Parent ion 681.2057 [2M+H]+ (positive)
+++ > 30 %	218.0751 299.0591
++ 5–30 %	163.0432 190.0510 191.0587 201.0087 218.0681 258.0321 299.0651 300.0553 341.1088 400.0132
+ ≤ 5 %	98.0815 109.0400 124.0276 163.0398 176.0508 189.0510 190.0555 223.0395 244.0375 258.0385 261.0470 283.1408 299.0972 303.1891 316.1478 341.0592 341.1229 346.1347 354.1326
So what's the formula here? C14H17FN4O3S
Anyone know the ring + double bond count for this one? 8
Give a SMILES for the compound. CC(C)NS(=O)(=O)c1ccc(F)c(C(=O)Nc2cnn(C)c2)c1
MS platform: Bruker timsTOF Pro 2
Energy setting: 60 eV
CCS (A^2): 256.7
